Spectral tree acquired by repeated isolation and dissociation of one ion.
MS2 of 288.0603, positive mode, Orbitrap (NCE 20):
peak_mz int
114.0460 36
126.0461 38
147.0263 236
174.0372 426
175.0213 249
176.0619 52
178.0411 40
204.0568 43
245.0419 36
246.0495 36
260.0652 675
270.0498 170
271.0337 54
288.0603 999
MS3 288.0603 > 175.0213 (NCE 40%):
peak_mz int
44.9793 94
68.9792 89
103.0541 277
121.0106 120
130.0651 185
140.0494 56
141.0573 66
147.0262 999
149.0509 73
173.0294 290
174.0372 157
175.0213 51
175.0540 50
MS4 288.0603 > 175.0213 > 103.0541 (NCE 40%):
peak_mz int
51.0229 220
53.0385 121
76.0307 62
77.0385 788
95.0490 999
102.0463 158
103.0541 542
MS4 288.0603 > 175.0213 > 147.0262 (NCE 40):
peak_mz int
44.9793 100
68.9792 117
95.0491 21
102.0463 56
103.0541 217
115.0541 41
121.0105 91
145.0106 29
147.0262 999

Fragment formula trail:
C14H11FN3OS+ -(C4H4FN3)-> C10H7OS+ -(CO)-> C9H7S+
{"adduct": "[M+H-H2O]+", "formula": "C14H12FN3O2S", "smiles": "OC(CNc1ncc(F)cn1)(c1ccoc1)c1cccs1"}
